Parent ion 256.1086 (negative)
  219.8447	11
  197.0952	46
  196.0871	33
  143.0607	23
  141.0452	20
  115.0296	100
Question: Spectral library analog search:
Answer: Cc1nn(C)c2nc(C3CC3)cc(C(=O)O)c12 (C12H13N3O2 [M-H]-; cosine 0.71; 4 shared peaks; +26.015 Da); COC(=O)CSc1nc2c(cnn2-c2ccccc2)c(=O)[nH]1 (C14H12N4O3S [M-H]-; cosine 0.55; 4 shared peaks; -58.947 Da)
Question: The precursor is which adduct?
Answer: [M-H]-
Question: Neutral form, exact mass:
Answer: 257.1164
Question: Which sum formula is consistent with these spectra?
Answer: C14H15N3O2
Question: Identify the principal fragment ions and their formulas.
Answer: 197.0952 C12H11N3-, 196.0871 C12H10N3-
Question: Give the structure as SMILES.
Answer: Cn1nc(C2CC2)c2c(C(=O)O)cc(C3CC3)nc21
Question: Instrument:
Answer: Orbitrap ID-X
Question: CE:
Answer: NCE 60
